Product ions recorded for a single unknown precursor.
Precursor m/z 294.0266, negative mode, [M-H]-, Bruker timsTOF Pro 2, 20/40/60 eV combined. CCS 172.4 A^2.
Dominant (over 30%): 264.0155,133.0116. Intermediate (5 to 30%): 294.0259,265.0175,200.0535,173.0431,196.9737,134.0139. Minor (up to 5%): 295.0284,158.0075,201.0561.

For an [M-H]- ion, the uncharged species has mass 294.0266 + 1.0073 = 295.0339 Da.
Mass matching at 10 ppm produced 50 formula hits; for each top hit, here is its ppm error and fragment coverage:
C7H12F3NO6S +0.5 ppm, 88%
C13H13NO3S2 +0.6 ppm, 89%
C6H10F4N3O4P -2.1 ppm, 92%
C7H10ClF4N3O3 -2.7 ppm, 89%
Rather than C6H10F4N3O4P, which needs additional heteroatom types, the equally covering C13H13NO3S2 is selected (+0.6 ppm, RDBE 8).
Fragment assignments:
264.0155 C12H10NO2S2-, loss of formaldehyde (CH2O)
196.9737 C8H5O2S2-, loss of C5H7NO
133.0116 C8H5S-, loss of C5H7NO3S
Substructures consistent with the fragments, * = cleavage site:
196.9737 *S(=O)(=O)c1csc2ccccc12
133.0116 *c1csc2ccccc12
The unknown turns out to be N-[(1R,5S,6R)-3-oxabicyclo[3.1.0]hexan-6-yl]-1-benzothiophene-3-sulfonamide; its formula is C13H13NO3S2 and its SMILES is O=S(=O)(NC1C2COCC21)c1csc2ccccc12.
Isomers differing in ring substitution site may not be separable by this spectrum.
